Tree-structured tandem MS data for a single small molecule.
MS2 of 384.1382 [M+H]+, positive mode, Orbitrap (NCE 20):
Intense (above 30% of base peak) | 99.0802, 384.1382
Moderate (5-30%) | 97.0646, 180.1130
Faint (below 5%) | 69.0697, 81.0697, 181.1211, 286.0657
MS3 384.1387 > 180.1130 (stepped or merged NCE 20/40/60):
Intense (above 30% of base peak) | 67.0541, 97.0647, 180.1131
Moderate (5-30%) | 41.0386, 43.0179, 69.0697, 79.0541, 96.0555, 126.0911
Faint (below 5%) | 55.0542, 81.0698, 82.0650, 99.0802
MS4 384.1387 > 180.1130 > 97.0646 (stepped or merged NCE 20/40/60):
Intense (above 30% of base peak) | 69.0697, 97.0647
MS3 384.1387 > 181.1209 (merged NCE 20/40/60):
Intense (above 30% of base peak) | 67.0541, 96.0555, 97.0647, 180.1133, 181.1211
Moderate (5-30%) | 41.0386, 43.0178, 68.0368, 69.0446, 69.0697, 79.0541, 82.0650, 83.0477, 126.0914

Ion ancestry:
C17H23FN3O4S+ -(C8H9FO3S)-> C9H14N3O+ -(C3H5N3)-> C6H9O+
C17H23FN3O4S+ -(C8H8FO3S)-> C9H15N3O+
{"formula": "C17H22FN3O4S", "smiles": "CCOc1ccc(S(=O)(=O)Nc2cnn(CC3CCOCC3)c2)cc1F"}
